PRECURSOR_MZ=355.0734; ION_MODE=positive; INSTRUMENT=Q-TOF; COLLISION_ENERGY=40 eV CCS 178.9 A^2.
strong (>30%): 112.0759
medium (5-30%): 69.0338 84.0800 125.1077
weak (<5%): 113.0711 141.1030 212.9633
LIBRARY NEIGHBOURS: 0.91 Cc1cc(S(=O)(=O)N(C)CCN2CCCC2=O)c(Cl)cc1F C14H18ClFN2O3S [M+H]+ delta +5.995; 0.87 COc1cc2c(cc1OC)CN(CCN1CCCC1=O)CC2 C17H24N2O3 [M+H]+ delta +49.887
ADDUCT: [M+H]+
NEUTRAL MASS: 354.0650
CANDIDATE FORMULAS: C11H16F5O5P (+1.6 ppm), C15H18ClF3O2S (-1.9 ppm), C15H16Cl2N4O2 (+3.1 ppm); 142 CHNOPSFCl formulas within 10 ppm
FORMULA: C15H16Cl2N4O2
FRAGMENTS: 141.1030 C7H13N2O+, 125.1077 C7H13N2+, 112.0759 C6H10NO+, 84.0800 C5H10N+, 69.0338 C4H5O+
SMILES: CN(CCN1CCCC1=O)c1nc(-c2cc(Cl)cc(Cl)c2)no1
